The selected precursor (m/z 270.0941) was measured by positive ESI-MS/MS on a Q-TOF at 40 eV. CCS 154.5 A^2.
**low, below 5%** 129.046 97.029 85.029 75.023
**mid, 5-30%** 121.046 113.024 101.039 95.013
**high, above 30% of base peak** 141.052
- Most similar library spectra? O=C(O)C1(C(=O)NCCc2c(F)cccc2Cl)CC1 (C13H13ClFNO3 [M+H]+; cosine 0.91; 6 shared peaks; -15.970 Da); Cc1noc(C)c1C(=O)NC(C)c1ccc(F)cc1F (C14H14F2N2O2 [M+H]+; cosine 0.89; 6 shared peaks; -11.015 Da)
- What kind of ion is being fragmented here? [M+H]+
- Chemical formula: C13H13F2NO3
- Annotation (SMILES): C(Cc1c(F)cccc1F)NC(=O)C1(C(=O)O)CC1
- Name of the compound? 1-{[2-(2,6-difluorophenyl)ethyl]carbamoyl}cyclopropane-1-carboxylic acid
